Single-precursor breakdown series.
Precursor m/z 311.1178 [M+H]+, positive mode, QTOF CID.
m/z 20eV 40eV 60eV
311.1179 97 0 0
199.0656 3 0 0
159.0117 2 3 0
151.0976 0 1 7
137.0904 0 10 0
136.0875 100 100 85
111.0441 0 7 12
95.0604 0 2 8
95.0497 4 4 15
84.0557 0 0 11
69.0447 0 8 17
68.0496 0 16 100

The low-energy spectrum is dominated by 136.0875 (C7H10N3+), the high-energy spectrum by 68.0496 (C4H6N+).
formula	C13H18N4O3S
smiles	Cc1nc2n(n1)CCCC2NS(=O)(=O)c1cc(C)oc1C
